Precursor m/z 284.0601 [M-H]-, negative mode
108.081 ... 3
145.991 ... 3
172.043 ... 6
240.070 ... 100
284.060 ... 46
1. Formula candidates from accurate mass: C7H14Cl2FN7 (+0.7 ppm), C12H15NO5S (+1.0 ppm), C14H12N3O2P (+2.3 ppm), C10H12ClF4N3 (+6.3 ppm), C10H12FN5O2S (-7.7 ppm); 36 CHNOPSFCl formulas within 10 ppm
2. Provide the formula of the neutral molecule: C12H15NO5S
3. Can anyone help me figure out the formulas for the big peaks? 240.070 C11H14NO3S-, 172.043 C7H10NO2S-, 108.081 C7H10N-
4. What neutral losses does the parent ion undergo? CO2 (carbon dioxide) to 240.070
5. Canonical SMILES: O=C(O)C12CCCC1CN(S(=O)(=O)c1ccoc1)C2
6. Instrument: Bruker timsTOF Pro 2
7. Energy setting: 20 eV
8. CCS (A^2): 169.4
